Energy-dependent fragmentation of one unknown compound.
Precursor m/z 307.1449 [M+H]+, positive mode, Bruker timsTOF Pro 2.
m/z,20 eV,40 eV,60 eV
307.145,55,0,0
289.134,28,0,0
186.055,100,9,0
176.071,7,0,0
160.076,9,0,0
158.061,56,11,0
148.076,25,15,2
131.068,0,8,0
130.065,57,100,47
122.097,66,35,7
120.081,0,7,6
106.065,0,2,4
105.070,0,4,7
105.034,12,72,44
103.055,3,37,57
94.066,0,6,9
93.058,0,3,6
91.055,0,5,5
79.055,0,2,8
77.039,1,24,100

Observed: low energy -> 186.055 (C11H8NO2+) base peak; high energy -> 77.039 (C6H5+) base peak.
- Identify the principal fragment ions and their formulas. 289.134 C19H17N2O+; 186.055 C11H8NO2+; 158.061 C10H8NO+; 148.076 C9H10NO+; 130.065 C9H8N+; 122.097 C8H12N+; 105.034 C7H5O+; 103.055 C8H7+
- Give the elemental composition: C19H18N2O2
- Please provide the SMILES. CCc1ccccc1NC(=O)Cc1cc(-c2ccccc2)on1
